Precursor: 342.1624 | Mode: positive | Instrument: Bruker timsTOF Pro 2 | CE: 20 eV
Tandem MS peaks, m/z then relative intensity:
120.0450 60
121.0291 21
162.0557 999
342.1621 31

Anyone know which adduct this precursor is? [M+H]+. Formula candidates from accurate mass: C19H20FN3O2 (+3.4 ppm), C16H21F6N (-7.9 ppm), C12H17F2N9O (+7.9 ppm); 44 CHNOPSFCl formulas within 10 ppm. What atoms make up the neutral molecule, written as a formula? C19H20FN3O2. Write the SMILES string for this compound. CC(=O)Nc1ccc(C(=O)N2CCN(c3ccccc3F)CC2)cc1. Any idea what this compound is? N-{4-[4-(2-fluorophenyl)piperazine-1-carbonyl]phenyl}acetamide.
